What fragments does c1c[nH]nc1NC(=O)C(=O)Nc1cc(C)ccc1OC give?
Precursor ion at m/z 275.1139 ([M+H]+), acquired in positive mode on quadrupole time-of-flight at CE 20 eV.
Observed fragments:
strong (>30%): 138.0919 110.0356 84.0562
medium (5-30%): 164.0712 136.0762 275.1142 148.0765 149.0479 123.0685
weak (<5%): 108.0815 82.0406
